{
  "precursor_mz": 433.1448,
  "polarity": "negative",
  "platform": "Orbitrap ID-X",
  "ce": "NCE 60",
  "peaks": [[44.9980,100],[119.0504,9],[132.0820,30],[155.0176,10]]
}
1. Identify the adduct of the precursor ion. [M+HCOO]-
2. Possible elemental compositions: C16H31F2O2PS2 (-1.3 ppm), C12H26ClFN6O3S (+1.6 ppm), C20H24N2O4S (+2.4 ppm), C16H23F2N4O3P (-2.5 ppm), C17H23ClF2N4O2 (-3.0 ppm); 64 CHNOPSFCl formulas within 5 ppm
3. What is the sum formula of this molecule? C20H24N2O4S
4. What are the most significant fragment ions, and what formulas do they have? 155.0176 C7H7O2S-; 132.0820 C9H10N-; 119.0504 C8H7O-
5. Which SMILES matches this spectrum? CC1CN(C(=O)NCc2ccc(S(C)(=O)=O)cc2)CC(c2ccccc2)O1
